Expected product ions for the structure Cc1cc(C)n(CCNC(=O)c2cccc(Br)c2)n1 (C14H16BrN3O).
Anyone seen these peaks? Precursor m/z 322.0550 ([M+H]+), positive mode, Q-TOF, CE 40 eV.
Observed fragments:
strong (>30%): 182.9449 [C7H4BrO+] 225.9868 [C9H9BrNO+]
medium (5-30%): 154.9497 [C6H4Br+] 97.0763 [C5H9N2+] 123.0918 [C7H11N2+]
